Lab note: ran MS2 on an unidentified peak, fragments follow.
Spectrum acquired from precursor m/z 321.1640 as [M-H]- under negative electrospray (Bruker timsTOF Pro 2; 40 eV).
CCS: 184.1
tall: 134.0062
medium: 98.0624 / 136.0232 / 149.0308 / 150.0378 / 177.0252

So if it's [M-H]-, the molecule itself is 321.1640 + 1.0073 = 322.1713 Da.
30 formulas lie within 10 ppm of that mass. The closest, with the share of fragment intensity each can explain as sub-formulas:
C17H26N2O2S -0.7 ppm, 100%
C14H24F2N2O4 +2.7 ppm, 100%
C17H23FN2O3 +6.2 ppm, 84%
C13H22N8S +7.6 ppm, 96%
Explained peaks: C17H26N2O2S ties C14H24F2N2O4. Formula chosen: C17H26N2O2S (-0.7 ppm, RDBE 6).
Major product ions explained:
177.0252 C9H7NOS-, loss of C8H18NO
150.0378 C8H8NS-, loss of C9H17NO2
149.0308 C8H7NS-, loss of C9H18NO2
98.0624 C5H8NO-, loss of C12H17NOS
Possible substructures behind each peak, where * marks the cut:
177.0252 *Sc1ccc(C(C)NC(*)=O)cc1
150.0378 *NC(C)c1ccc(S*)cc1
149.0308 *NC(C)c1ccc(S*)cc1
98.0624 *N1CCCC(O)C1
The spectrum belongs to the C17H26N2O2S compound CC(C)Sc1ccc(C(C)NC(=O)N2CCCC(O)C2)cc1.
